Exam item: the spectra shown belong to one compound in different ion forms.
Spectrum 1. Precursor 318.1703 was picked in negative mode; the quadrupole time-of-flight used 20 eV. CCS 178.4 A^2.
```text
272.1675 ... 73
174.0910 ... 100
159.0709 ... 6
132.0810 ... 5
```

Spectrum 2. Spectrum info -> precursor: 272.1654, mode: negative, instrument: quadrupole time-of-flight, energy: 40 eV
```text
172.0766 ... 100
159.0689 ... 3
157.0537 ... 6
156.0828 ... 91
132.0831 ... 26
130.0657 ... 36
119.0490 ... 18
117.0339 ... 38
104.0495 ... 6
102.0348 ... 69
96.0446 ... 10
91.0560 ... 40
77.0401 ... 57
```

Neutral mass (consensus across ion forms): 273.1721 from 318.1703 as [M+HCOO]-, 273.1727 from 272.1654 as [M-H]-
{"formula": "C17H23NO2", "fragments": "from the [M-H]- precursor, 172.0766 C11H10NO-; 156.0828 C11H10N-; 102.0348 C7H4N-; 91.0560 C7H7-; 77.0401 C6H5-", "smiles": "O=C(CC1(O)CCCCC1)NC1(c2ccccc2)CC1", "name": "2-(1-hydroxycyclohexyl)-N-(1-phenylcyclopropyl)acetamide"}
